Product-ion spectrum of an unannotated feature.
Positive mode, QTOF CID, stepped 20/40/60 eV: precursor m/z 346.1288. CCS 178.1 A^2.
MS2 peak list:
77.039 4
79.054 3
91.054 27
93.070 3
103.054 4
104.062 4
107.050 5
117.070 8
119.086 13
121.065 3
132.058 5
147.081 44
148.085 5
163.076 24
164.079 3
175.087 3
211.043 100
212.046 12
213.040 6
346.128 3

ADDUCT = [M+H]+
NEUTRAL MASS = 345.1210
FRAGMENTS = 211.043 C10H11O3S+; 119.086 C9H11+; 117.070 C9H9+; 107.050 C7H7O+; 91.054 C7H7+
FORMULA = C16H21F2NO3S
RDBE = 6
NAME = N-(3,3-difluorocyclohexyl)-2,2-dimethyl-2,3-dihydro-1-benzofuran-5-sulfonamide
SMILES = CC1(C)Cc2cc(S(=O)(=O)NC3CCCC(F)(F)C3)ccc2O1
